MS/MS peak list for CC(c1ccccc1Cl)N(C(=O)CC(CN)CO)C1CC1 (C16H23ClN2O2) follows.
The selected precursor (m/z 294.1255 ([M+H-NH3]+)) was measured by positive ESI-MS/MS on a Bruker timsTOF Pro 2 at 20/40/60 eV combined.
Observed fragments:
{103.0568, 8%};
{124.0540, 7%};
{139.0308, 55%} C8H8Cl+;
{156.1017, 100%} C8H14NO2+;
{167.1671, 7%};
{239.0135, 7%};
{294.1268, 47%} C16H21ClNO2+
Ion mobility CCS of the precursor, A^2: 160.0
